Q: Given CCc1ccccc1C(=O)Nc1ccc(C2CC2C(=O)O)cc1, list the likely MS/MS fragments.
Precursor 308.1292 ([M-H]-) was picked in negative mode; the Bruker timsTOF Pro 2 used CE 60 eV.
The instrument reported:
# big peaks, > 30 %
132.0813 [C9H10N-]
# mid-size peaks, 5–30 %
91.0553 [C7H7-] 115.0546 [C9H7-] 116.0496 [C8H6N-] 129.0577 130.0660 [C9H8N-] 131.0725 132.0447 [C8H6NO-] 156.0462 [C10H6NO-] 158.0604 [C10H8NO-] 184.0410 [C11H6NO2-]
# small peaks, ≤ 5 %
104.0522
CCS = 194.9
